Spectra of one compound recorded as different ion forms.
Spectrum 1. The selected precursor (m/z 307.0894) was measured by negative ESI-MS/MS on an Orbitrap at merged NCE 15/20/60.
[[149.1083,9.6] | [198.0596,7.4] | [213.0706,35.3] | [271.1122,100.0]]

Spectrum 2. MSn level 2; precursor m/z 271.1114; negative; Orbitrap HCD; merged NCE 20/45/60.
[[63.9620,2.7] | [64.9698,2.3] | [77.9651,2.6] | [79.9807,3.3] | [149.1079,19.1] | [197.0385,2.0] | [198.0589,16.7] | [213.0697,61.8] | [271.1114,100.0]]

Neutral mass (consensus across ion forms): 272.1200 from 307.0894 as [M+Cl]-, 272.1187 from 271.1114 as [M-H]-
Formula: C12H20N2O3S
Fragments: from the [M+Cl]- precursor, 271.1122 C12H19N2O3S-, 213.0706 C9H13N2O2S-, 198.0596 C9H12NO2S-
Smiles: CC(O)CNS(=O)(=O)c1ccc(C(C)(C)C)nc1
